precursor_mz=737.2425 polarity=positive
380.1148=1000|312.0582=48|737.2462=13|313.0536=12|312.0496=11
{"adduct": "[2M+Na]+", "formula": "C17H19N5O2S", "rdbe": "11", "smiles": "c1c(NC(=O)c2cnc3sc(C)cn3c2=O)nn(C(C)C2CC2)c1C", "instrument": "Bruker timsTOF Pro 2", "collision_energy": "20/40/60 eV combined", "ccs": "278.2"}
